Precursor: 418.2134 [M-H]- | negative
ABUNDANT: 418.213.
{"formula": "C25H29N3O3", "instrument": "Orbitrap ID-X", "collision_energy": "NCE 20%"}
